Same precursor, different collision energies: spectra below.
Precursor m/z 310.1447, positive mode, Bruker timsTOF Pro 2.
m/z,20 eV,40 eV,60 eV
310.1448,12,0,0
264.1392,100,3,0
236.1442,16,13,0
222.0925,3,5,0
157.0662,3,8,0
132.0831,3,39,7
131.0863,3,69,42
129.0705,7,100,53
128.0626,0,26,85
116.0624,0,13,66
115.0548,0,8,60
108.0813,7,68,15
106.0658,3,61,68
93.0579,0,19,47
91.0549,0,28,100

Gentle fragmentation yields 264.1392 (C18H18NO+) as the main ion, while stronger fragmentation makes 91.0549 (C7H7+) the main ion.
Q: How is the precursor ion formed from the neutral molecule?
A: [M+H]+
Q: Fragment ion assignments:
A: 264.1392 C18H18NO+, 236.1442 C17H18N+, 132.0831 C9H10N+, 131.0863 C10H11+, 129.0705 C10H9+, 128.0626 C10H8+, 116.0624 C9H8+, 115.0548 C9H7+
Q: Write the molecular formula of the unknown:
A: C19H19NO3
Q: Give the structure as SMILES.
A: O=C(O)Cc1cccc(NC(=O)Cc2cccc(C3CC3)c2)c1
